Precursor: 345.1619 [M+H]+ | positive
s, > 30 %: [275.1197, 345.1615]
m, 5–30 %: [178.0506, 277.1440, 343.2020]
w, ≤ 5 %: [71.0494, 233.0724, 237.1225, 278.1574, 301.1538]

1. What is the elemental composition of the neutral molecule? C19H21FN2O3
2. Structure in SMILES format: CC(C)N(C(=O)c1ccnc(OC2CCOC2)c1)c1ccc(F)cc1
3. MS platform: Bruker timsTOF Pro 2
4. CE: 20 eV
5. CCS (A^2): 181.7
